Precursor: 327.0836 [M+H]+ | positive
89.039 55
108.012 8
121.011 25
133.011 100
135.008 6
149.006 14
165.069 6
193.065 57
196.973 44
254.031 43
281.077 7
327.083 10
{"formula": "C14H18N2O3S2", "groups": "amide, sulfonamide, benzene ring, thiophene", "smiles": "CCC(NS(=O)(=O)c1cc2ccccc2s1)C(=O)N(C)C", "instrument": "Bruker timsTOF Pro 2", "collision_energy": "stepped 20/40/60 eV", "ccs": "171.7"}
